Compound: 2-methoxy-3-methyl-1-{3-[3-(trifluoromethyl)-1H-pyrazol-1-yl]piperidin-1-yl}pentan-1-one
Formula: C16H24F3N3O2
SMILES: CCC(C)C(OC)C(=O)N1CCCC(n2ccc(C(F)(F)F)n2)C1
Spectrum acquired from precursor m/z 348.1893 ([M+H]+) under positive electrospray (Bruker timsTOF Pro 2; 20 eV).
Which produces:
    69.071 (0.035) = C5H9+
    84.082 (0.029) = C5H10N+
    97.066 (0.054) = C6H9O+
    101.097 (0.537) = C6H13O+
    152.144 (0.048) = C10H18N+
    220.107 (0.271) = C9H13F3N3+
    246.085 (0.056) = C10H11F3N3O+
    288.169 (1.000) = C14H21F3N3+
    316.164 (0.105) = C15H21F3N3O+
    348.190 (0.555) = C16H25F3N3O2+
CCS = 171.3
